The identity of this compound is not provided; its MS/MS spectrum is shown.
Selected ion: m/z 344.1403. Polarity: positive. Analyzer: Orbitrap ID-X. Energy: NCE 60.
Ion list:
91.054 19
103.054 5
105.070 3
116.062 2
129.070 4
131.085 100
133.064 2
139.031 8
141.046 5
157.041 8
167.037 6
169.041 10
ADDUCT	[M+H]+
PRECURSOR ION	C20H23ClNO2+
FRAGMENTS	169.041 C9H10ClO+; 157.041 C8H10ClO+; 141.046 C8H10Cl+; 139.031 C8H8Cl+; 131.085 C10H11+; 129.070 C10H9+; 103.054 C8H7+; 91.054 C7H7+
FORMULA	C20H22ClNO2
GROUPS	amide; benzene ring; aryl chloride
SMILES	C1(NC(=O)COc2cc(C)c(Cl)c(C)c2)CCCc2ccccc21
